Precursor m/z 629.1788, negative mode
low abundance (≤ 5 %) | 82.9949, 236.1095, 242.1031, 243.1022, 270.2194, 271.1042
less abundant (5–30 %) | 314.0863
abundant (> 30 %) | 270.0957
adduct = [2M-H]-
formula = C17H17NO3S
groups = carboxylic acid; amide; benzene ring; piperidine; thiophene
smiles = O=C(c1ccsc1)N1CCC(C(=O)O)(c2ccccc2)CC1
name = 4-phenyl-1-(thiophene-3-carbonyl)piperidine-4-carboxylic acid
instrument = Bruker timsTOF Pro 2
collision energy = stepped 20/40/60 eV
ccs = 256.9
